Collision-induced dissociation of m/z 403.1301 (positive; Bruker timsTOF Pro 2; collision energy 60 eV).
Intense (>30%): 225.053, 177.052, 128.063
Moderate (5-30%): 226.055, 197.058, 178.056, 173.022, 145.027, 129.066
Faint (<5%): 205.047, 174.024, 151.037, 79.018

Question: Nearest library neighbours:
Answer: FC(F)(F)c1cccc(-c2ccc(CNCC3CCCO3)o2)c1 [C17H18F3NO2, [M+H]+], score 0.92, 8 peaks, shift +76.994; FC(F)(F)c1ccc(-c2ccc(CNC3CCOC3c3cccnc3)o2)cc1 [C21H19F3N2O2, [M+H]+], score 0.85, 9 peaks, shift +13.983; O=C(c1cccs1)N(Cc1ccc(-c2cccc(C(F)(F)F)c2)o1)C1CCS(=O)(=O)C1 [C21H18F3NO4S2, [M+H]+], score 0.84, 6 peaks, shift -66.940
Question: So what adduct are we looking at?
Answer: [M+H]+
Question: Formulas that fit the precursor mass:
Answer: C18H21F3N2O3S (+0.8 ppm), C9H22ClF3N6O6 (-3.3 ppm), C15H28ClFN2O3S2 (+3.6 ppm), C17H26ClF3O3S (-3.7 ppm), C23H19ClN4O (-4.8 ppm); 180 CHNOPSFCl formulas within 10 ppm
Question: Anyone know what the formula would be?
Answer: C18H21F3N2O3S
Question: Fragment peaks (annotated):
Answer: 225.053 C12H8F3O+; 197.058 C11H8F3+; 145.027 C7H4F3+
Question: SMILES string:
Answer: CS(=O)(=O)N1CCCC(NCc2ccc(-c3ccc(C(F)(F)F)cc3)o2)C1
